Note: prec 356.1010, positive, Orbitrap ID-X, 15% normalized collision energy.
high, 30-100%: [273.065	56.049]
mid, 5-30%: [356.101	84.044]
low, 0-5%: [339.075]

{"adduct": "[M+H]+", "formula": "C16H13F4N3O2", "precursor_ion": "C16H14F4N3O2+", "fragments": "339.075 C16H11F4N2O2+; 273.065 C12H9F4N2O+; 84.044 C4H6NO+; 56.049 C3H6N+", "neutral_losses": "H3N (ammonia) to 339.075", "smiles": "NC1(C(=O)Nc2ccc(Oc3ccc(C(F)(F)F)cn3)c(F)c2)CC1"}
